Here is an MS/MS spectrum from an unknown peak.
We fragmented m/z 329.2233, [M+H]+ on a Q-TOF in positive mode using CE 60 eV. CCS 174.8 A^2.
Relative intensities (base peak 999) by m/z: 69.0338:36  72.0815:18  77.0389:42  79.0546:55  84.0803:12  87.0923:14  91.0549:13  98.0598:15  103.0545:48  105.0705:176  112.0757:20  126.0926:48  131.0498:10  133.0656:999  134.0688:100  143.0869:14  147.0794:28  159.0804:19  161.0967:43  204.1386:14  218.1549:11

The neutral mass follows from [M+H]+ as 329.2233 - 1.0073 = 328.2160 Da.
formula_candidates=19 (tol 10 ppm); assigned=C20H28N2O2; error=+2.9 ppm; rdbe=8
Top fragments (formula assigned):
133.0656 C9H9O+, loss of C11H20N2O
126.0926 C7H12NO+, loss of C13H17NO
105.0705 C8H9+, loss of C12H20N2O2
103.0545 C8H7+, loss of C12H22N2O2
79.0546 C6H7+, loss of C14H22N2O2
Matched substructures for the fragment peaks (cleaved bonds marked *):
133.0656 *Cc1ccc2c(c1)CCO2
The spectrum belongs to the C20H28N2O2 compound O=C(C1CC1)N1CCCN(CCCc2ccc3c(c2)CCO3)CC1.
